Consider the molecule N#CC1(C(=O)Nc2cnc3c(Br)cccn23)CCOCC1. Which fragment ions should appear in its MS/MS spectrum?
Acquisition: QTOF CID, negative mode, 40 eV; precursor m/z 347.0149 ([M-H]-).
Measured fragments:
Product m/z | I
78.9179 | 4
108.0450 | 38
110.0604 | 100
156.0207 | 2
235.9453 | 13
347.0132 | 3
